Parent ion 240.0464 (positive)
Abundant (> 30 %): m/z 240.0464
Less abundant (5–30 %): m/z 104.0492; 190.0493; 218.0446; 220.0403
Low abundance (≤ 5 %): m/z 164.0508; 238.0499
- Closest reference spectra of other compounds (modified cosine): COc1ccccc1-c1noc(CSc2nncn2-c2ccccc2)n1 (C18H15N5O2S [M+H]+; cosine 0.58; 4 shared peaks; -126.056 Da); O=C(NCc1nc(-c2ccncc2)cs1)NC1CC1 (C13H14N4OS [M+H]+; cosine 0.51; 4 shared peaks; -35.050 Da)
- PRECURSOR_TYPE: [M+H]+
- Neutral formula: C11H7F2NO3
- Fragment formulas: 220.0403 C11H7FNO3+, 190.0493 C10H8NO3+
- rdbe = 8
- Proposed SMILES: C(=O)(O)c1oc(-c2ccccc2)nc1C(F)F
- Instrument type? Orbitrap ID-X
- Energy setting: NCE 20
